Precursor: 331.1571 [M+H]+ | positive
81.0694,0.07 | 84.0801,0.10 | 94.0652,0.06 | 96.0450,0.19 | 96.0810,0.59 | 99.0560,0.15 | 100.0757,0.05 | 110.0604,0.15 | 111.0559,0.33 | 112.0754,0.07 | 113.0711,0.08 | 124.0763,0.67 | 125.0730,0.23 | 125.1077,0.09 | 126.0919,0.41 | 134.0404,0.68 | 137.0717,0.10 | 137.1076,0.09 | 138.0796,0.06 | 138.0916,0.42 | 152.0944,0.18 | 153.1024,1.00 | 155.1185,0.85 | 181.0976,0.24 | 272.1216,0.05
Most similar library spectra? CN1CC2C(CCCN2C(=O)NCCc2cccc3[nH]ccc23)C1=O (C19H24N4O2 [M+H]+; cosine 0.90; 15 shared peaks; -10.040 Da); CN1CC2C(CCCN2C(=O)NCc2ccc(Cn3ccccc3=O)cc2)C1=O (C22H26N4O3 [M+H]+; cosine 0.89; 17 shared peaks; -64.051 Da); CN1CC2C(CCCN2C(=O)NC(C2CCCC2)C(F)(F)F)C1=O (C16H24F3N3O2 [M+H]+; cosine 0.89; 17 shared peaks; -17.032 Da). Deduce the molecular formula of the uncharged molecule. C17H19FN4O2. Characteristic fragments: 84.0801 = tetrahydropyridinium (piperidine type). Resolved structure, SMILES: CN1CC2C(CCCN2C(=O)NCc2ccc(C#N)c(F)c2)C1=O. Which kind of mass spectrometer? Bruker timsTOF Pro 2. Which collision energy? 40 eV. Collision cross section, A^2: 183.9.
